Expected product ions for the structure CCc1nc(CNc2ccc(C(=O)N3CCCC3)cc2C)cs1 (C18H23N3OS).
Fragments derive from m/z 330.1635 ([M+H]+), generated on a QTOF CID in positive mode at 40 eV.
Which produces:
|| m/z || intensité ||
|| 70.9956 || 6 ||
|| 98.0606 || 16 ||
|| 126.0378 || 100 ||
|| 134.0605 || 23 ||
|| 176.0537 || 4 ||
|| 231.0961 || 4 ||
|| 244.0670 || 4 ||
|| 259.0910 || 82 ||
